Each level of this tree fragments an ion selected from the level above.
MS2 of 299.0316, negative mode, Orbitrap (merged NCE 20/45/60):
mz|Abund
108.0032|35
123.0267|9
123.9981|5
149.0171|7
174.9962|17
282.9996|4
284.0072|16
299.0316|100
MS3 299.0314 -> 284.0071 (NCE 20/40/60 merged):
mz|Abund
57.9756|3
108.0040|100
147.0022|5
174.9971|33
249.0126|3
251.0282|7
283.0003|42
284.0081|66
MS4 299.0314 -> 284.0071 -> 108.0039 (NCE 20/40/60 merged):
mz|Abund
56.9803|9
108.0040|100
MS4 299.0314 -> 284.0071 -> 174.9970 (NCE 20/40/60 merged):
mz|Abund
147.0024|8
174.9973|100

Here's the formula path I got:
C15H11N2OS2- -(CH3)-> C14H8N2OS2- -(C8H4N2OS)-> C6H4S-
C15H11N2OS2- -(CH3)-> C14H8N2OS2- -(C6H5S)-> C8H3N2OS-
Question: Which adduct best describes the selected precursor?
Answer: [M-H]-
Question: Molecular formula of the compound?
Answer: C15H12N2OS2
Question: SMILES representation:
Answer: c1c(SC)cccc1C(=O)Nc1ccc2scnc2c1
